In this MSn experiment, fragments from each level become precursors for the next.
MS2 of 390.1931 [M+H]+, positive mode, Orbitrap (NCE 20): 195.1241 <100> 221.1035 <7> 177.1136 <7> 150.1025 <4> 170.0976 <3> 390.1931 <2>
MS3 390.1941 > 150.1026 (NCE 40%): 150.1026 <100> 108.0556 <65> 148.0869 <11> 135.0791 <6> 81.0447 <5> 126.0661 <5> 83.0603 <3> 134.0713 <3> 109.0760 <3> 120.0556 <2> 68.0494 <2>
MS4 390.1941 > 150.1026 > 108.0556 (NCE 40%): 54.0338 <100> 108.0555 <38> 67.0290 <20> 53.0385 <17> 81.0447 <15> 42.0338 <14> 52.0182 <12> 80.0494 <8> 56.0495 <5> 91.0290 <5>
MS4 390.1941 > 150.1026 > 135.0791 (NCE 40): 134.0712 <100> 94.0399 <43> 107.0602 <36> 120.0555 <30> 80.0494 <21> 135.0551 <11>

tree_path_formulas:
C19H25FN5O3+ -(C11H13FN2O3)-> C8H12N3+ -(C3H6)-> C5H6N3+
C19H25FN5O3+ -(C11H13FN2O3)-> C8H12N3+ -(CH3)-> C7H9N3+
What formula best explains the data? C19H24FN5O3. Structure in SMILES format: Cn1ccc(N2CCCC(NC(=O)NC(CO)Cc3ccc(F)cc3)C2=O)n1.
